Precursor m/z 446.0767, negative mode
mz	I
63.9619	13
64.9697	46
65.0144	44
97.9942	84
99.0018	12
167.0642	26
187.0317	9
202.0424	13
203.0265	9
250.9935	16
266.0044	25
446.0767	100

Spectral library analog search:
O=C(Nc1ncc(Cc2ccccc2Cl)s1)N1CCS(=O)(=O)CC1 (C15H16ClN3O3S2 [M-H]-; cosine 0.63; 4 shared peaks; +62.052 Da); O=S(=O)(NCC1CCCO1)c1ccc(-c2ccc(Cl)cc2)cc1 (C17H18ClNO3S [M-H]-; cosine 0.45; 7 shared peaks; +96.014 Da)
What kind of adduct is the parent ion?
[M-H]-
Molecular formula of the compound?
C21H22ClN3O2S2
Elucidated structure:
O=S(=O)(NCC1CCCN(c2nccs2)C1)c1cccc(-c2ccc(Cl)cc2)c1
MS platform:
Orbitrap ID-X, MSn scans merged into one pseudo-MS2
Which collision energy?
merged NCE 20/40/60
